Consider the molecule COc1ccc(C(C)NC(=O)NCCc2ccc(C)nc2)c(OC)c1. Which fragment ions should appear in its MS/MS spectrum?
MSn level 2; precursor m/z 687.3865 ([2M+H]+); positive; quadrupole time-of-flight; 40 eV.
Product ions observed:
+++ (over 30%):
165.0905	206.1299	344.1967
++ (5 to 30%):
163.0883
+ (up to 5%):
180.1170	207.1389
Ion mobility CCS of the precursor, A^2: 252.6
